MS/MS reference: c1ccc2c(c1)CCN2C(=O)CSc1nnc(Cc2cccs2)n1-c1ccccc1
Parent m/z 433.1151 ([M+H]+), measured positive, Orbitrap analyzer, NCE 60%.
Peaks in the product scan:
97.0103	999	C5H5S+
151.0321	181
314.0419	93	C15H12N3OS2+
132.0804	85	C9H10N+
123.0259	65
109.0103	59
202.0432	49	C10H8N3S+
286.0470	35	C14H12N3S2+
119.0726	31	C8H9N+
242.0746	20	C13H12N3S+
